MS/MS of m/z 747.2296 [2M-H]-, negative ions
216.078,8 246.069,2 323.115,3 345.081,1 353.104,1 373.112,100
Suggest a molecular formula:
C18H16F2N4O3
Give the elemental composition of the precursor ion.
C36H31F4N8O6-
Which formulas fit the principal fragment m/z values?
373.112 C18H15F2N4O3-; 216.078 C11H10N3O2-
Which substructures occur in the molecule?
amide, benzene ring, pyridine, imidazole
Deduced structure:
c1(CNC(=O)c2ccc3c(c2)[nH]c(=O)n3C2CC2)ccc(OC(F)F)cn1
Instrument:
Bruker timsTOF Pro 2
Collision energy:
stepped 20/40/60 eV
CCS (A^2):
267.3
